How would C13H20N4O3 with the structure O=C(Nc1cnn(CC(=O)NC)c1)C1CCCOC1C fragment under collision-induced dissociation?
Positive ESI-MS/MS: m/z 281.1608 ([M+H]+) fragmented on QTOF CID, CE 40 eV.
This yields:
81.070 -- 34
96.056 -- 100
99.081 -- 35
108.056 -- 23
122.035 -- 72
125.082 -- 30
153.077 -- 29
155.093 -- 29
